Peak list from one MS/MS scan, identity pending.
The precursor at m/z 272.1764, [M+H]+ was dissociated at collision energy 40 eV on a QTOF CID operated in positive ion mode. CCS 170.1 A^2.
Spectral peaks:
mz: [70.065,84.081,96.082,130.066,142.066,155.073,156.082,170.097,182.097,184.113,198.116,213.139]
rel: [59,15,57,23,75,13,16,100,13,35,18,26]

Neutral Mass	271.1685
Precursor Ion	C16H22N3O+
Formula	C16H21N3O
Smiles	CNC(=O)CN1CCC(c2c[nH]c3ccccc23)CC1
